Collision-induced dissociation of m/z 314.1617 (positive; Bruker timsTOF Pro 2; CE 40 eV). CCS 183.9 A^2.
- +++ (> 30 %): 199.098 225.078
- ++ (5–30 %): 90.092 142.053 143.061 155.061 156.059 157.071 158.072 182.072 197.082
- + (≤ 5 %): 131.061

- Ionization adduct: [M+H]+
- Formula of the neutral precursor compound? C16H19N5O2
- SMILES: CCC(CO)NC(=O)Nc1cc(C)n(-c2cccc(C#N)c2)n1
